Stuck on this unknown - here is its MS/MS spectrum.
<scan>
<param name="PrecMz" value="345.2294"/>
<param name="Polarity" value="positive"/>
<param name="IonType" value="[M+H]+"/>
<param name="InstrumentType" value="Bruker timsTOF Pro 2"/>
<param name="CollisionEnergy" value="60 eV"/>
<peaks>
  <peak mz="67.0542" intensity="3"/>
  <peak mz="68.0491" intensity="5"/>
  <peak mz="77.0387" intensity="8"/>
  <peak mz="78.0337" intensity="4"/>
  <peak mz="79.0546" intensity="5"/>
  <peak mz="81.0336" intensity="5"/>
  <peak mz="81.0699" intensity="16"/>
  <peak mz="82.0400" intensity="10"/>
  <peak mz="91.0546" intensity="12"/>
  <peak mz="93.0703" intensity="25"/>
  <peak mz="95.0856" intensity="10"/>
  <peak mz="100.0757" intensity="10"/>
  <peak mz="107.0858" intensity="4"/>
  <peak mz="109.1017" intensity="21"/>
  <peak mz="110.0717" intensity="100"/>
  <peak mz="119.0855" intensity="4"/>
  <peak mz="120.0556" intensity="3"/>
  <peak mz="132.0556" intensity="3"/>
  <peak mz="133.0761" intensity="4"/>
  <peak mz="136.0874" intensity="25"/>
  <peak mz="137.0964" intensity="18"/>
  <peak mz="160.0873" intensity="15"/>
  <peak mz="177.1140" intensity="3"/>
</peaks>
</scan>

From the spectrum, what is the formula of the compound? C19H28N4O2
Suggested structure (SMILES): COC1CC(c2nc(C3CC3)n[nH]2)N(C(=O)C=C2CCC(C)CC2)C1
